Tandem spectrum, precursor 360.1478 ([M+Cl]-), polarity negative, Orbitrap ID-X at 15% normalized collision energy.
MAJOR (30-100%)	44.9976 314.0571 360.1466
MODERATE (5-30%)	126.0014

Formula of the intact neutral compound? C19H23N3O2. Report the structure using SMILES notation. c1cc(=O)n(CCN2CCCC2)cc1C(=O)NCc1ccccc1. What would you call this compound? N-BENZYL-6-OXO-1-[2-(PYRROLIDIN-1-YL)ETHYL]-1,6-DIHYDROPYRIDINE-3-CARBOXAMIDE.
